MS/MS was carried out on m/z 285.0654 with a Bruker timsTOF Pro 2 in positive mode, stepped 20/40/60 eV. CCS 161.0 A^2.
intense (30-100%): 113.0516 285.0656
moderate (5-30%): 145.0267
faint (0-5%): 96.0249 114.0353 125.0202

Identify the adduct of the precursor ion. [M+H]+
Proposed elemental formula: C13H8F4N2O
Which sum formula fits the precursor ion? C13H9F4N2O+
Assigned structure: O=C(Cc1cc(F)c(F)cc1F)Nc1ccncc1F
